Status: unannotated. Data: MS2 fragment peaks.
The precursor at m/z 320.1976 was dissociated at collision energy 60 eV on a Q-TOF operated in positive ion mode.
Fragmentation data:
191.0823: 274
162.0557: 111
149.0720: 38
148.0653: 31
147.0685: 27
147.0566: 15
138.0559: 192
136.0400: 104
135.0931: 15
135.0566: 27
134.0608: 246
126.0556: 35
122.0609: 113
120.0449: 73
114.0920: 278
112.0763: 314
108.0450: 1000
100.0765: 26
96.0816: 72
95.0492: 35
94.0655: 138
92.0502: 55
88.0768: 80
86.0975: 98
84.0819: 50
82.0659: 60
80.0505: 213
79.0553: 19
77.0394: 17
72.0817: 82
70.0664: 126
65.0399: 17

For [M+H]+ the neutral molecule weighs 320.1976 - 1.0073 = 319.1903.
With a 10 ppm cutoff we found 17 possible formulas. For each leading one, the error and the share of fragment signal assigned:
C17H25N3O3 +2.3 ppm, 86%
C11H26N7O2P +5.5 ppm, 70%
C10H22FN9O2 +7.1 ppm, 65%
Selected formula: C17H25N3O3 (error +2.3 ppm, RDBE 7).
Assign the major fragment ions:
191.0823 C10H11N2O2+, loss of C7H15NO
134.0608 C8H8NO+, loss of C9H18N2O2
114.0920 C6H12NO+, loss of C11H14N2O2
112.0763 C6H10NO+, loss of C11H16N2O2
108.0450 C6H6NO+, loss of C11H20N2O2
Substructures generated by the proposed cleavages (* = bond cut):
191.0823 *c1cc(O)nc(C(=O)N(*)CC2CC2)c1
114.0920 *CC1CN(C)CCO1
112.0763 *CC1CN(C)CCO1
108.0450 *c1cc(C)cc(O)n1
Structure: Cc1cc(O)nc(C(=O)N(CC2CC2)CC2CN(C)CCO2)c1 (C17H25N3O3).
